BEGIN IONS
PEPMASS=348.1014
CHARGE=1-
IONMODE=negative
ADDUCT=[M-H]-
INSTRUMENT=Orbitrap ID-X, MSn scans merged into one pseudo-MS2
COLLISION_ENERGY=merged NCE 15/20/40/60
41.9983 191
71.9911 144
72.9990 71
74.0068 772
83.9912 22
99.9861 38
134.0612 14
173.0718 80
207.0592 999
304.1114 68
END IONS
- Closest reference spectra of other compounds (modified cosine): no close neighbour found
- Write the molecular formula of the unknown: C16H19N3O4S
- Which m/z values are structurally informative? 41.9983 = cyanate
- What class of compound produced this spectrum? Organoheterocyclic compounds > Lactams > Beta lactams
- Pathway, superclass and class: Amino acids and Peptides; β-lactams; Penicillins
- Connectivity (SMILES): CC1(C)SC2C(NC(=O)C(N)c3ccccc3)C(=O)N2C1C(=O)O
- Any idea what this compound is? Ampicillin
- In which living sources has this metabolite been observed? Streptomyces niveus, Streptomyces koyangensis, Streptomyces hygroscopicus, Streptomyces albidoflavus
